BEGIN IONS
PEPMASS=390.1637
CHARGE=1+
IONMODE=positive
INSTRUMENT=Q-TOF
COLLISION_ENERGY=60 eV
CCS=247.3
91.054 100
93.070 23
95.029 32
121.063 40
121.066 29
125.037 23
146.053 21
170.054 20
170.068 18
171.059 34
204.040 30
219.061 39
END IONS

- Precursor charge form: [M+H]+
- Elemental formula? C20H21F2N3O3
- Suggested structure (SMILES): CCN1CCN(C(=O)NCc2ccc(Oc3ccccc3F)c(F)c2)CC1=O
- Which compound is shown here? 4-ethyl-N-{[3-fluoro-4-(2-fluorophenoxy)phenyl]methyl}-3-oxopiperazine-1-carboxamide
